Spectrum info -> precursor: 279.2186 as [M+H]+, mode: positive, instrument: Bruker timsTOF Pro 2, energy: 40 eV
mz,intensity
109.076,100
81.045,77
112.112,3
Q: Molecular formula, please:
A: C15H26N4O
Q: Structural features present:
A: amide, tertiary amine, pyrazole
Q: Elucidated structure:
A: CCn1nccc1CN(C)CC(=O)NC1CCCCC1
Q: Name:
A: N-cyclohexyl-2-{[(1-ethyl-1H-pyrazol-5-yl)methyl](methyl)amino}acetamide
